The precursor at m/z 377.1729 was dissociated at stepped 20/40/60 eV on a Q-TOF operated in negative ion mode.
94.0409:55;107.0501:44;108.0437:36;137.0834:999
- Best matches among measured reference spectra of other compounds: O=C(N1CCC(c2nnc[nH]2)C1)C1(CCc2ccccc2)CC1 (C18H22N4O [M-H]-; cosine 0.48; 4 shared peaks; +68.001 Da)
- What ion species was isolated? [M-H]-
- Candidate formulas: C20H22N6O2 (-0.7 ppm), C17H23FN6O3 (-3.7 ppm), C12H23FN8O5 (+7.0 ppm); 80 CHNOPSFCl formulas within 10 ppm
- Molecular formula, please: C20H22N6O2
- Fragment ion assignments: 137.0834 C6H9N4-; 107.0501 C7H7O-; 94.0409 C4H4N3-
- 2D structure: Cc1cccc(Oc2ccc(NC(=O)N3CCC(c4nnc[nH]4)C3)cn2)c1C
- Exam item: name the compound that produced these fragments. N-[6-(2,3-dimethylphenoxy)pyridin-3-yl]-3-(4H-1,2,4-triazol-3-yl)pyrrolidine-1-carboxamide
